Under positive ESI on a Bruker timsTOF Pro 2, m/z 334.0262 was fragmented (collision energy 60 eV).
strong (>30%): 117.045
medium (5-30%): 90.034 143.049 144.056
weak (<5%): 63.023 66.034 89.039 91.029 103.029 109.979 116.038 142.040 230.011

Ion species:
[M+H]+
Enter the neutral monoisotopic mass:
333.0184
Can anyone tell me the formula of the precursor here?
C14H10Cl2N5O+
Fragmentation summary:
144.056 C8H6N3+, 90.034 C6H4N+
How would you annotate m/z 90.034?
C6H4N+
What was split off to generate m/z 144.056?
C6H4Cl2N2O
Which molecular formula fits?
C14H9Cl2N5O
Rings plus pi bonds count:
12
Functional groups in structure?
amide, pyridine, pyrazole, aryl chloride
Suggested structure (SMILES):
O=C(Nc1cncc(Cl)c1Cl)c1cccc(-n2cccn2)n1
Record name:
N-(4,5-dichloropyridin-3-yl)-6-(1H-pyrazol-1-yl)pyridine-2-carboxamide
